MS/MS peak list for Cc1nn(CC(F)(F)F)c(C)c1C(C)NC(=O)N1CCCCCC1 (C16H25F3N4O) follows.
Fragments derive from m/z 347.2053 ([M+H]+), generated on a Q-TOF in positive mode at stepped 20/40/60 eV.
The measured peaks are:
98.0976[43] C6H12N+
126.0922[490] C7H12NO+
135.0924[56]
169.1342[266] C9H17N2O+
179.0800[441] C7H10F3N2+
205.0958[1000] C9H12F3N2+
248.1015[368] C10H13F3N3O+
347.2058[558] C16H26F3N4O+
